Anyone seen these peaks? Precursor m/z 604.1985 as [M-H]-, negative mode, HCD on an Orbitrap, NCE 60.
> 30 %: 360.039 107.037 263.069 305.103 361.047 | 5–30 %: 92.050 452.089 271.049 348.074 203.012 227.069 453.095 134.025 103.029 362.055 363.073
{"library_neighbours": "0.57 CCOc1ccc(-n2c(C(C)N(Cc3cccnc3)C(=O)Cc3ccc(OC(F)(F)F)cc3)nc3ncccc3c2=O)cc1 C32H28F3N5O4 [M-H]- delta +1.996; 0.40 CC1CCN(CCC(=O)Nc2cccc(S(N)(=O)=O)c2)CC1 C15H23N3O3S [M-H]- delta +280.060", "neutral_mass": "605.2050", "formula": "C32H27F4N5O3", "fragments": "271.049 C15H6F3N2-; 92.050 C6H6N-", "smiles": "CCOc1ccc(-n2c(C(C)N(Cc3cccnc3)C(=O)Cc3ccc(F)c(C(F)(F)F)c3)nc3ncccc3c2=O)cc1"}
